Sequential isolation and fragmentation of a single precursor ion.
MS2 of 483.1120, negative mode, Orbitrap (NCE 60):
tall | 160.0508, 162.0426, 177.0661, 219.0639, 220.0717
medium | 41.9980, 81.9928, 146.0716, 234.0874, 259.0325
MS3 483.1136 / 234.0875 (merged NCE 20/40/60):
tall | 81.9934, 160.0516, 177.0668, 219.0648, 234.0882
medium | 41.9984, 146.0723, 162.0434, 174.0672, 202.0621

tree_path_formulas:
C20H18F3N4O7-, minus C9H6F3NO4 gives C11H12N3O3-
ADDUCT: [M+HCOO]-
FORMULA: C19H17F3N4O5
SMILES: COc1c(C)cnc2c1c(=O)n(CC(=O)Nc1ccc(OC(F)(F)F)cc1)c(=O)n2C
